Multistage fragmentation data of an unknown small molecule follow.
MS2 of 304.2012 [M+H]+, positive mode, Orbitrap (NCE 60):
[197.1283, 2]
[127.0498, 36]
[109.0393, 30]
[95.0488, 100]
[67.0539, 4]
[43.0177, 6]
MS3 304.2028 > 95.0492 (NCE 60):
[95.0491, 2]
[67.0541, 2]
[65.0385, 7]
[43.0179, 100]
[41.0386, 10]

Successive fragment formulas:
C17H26N3O2+ -(C11H19N3O)-> C6H7O+
Identify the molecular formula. C17H25N3O2
Give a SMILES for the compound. CCC(CC)n1nc(C(=O)N(C)Cc2ccc(C)o2)cc1C
